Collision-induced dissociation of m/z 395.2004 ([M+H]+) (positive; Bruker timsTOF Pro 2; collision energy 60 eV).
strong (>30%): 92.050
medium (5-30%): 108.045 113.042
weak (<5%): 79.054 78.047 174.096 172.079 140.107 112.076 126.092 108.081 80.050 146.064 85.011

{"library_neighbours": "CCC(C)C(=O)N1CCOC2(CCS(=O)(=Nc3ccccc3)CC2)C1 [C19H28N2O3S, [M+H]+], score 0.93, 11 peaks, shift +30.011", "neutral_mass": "394.1926", "candidate_formulas": "C20H30N2O4S (+1.3 ppm), C12H26N8O7 (+1.7 ppm), C18H32F2N2OS2 (+1.8 ppm), C15H28ClFN6O3 (+9.1 ppm); 86 CHNOPSFCl formulas within 10 ppm", "formula": "C20H30N2O4S", "fragments": "108.045 C6H6NO+, 92.050 C6H6N+, 79.054 C6H7+, 78.047 C6H6+", "rdbe": "7", "smiles": "S1(=O)(=Nc2ccccc2)CCC2(CC1)CN(C(=O)C(C)(CC)CO)CCO2", "name": "4-[2-(hydroxymethyl)-2-methylbutanoyl]-9-(phenylimino)-1-oxa-9lambda6-thia-4-azaspiro[5.5]undecan-9-one"}
